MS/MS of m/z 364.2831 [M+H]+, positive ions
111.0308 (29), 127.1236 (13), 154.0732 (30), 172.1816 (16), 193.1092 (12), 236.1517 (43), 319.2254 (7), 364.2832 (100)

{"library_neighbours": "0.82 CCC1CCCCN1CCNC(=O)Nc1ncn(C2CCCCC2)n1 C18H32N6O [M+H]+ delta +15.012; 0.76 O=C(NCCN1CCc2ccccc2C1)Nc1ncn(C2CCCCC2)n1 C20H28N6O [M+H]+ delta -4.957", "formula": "C18H33N7O", "fragments": "319.2254 C16H27N6O+, 236.1517 C11H18N5O+, 193.1092 C9H13N4O+, 172.1816 C9H22N3+, 154.0732 C5H8N5O+, 127.1236 C7H15N2+, 111.0308 C3H3N4O+", "rdbe": "6", "groups": "tertiary amine; urea; piperidine", "smiles": "CN(C)C1CCN(CCNC(=O)Nc2ncn(C3CCCCC3)n2)CC1", "instrument": "Bruker timsTOF Pro 2", "collision_energy": "stepped 20/40/60 eV", "ccs": "198.1"}
